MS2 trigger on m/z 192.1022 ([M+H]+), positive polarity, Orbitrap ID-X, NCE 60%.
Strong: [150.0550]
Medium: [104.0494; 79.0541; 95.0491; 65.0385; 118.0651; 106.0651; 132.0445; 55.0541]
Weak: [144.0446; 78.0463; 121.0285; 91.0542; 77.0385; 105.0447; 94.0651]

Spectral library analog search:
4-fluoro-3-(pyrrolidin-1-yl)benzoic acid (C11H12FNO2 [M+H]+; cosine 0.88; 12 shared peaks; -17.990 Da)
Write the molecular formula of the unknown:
C11H13NO2
Determine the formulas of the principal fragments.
150.0550 C8H8NO2+, 132.0445 C8H6NO+, 118.0651 C8H8N+, 106.0651 C7H8N+, 104.0494 C7H6N+, 95.0491 C6H7O+, 79.0541 C6H7+, 55.0541 C4H7+
Which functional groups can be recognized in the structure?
carboxylic acid, aniline nitrogen, benzene ring, pyrrolidine
Structure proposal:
O=C(O)c1cccc(N2CCCC2)c1
